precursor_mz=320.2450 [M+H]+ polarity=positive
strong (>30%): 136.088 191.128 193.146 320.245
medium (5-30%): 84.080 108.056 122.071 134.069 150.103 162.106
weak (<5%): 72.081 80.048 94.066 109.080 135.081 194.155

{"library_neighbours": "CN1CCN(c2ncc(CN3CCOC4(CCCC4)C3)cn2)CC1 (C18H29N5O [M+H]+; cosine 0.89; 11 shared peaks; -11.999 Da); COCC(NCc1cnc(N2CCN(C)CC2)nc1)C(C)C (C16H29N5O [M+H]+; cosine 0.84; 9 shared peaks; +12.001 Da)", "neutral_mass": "319.2372", "candidate_formulas": "C17H29N5O (+1.6 ppm), C14H30FN5O2 (-2.0 ppm), C17H37NS2 (+3.1 ppm), C15H34N3O2P (-3.6 ppm), C16H34ClN3O (-4.1 ppm); 7 CHNOPSFCl formulas within 10 ppm", "formula": "C17H29N5O", "smiles": "n1cc(CN2CC(C)OCC2(C)C)cnc1N1CCN(C)CC1", "instrument": "Bruker timsTOF Pro 2", "collision_energy": "20/40/60 eV combined", "ccs": "190.1"}
